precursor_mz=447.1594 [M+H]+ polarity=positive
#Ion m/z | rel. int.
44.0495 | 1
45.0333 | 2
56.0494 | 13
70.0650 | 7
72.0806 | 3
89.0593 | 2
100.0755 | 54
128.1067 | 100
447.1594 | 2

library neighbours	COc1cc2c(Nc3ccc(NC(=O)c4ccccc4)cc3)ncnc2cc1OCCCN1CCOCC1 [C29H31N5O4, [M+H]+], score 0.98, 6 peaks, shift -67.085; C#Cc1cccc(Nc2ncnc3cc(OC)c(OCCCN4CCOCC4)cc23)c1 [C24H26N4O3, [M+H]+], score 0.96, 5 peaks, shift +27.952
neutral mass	446.1521
formula	C22H24ClFN4O3
diagnostic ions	100.0755 = methylene-morpholinium
class	Benzodiazines
groups	methoxy, tertiary amine, aniline nitrogen, benzene ring, morpholine, pyrimidine, aryl fluoride
name	Gefitinib
smiles	C(COc1cc2c(Nc3ccc(F)c(Cl)c3)ncnc2cc1OC)CN1CCOCC1
instrument	Orbitrap ID-X, MSn scans merged into one pseudo-MS2
collision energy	stepped or merged NCE 20/30/40/60
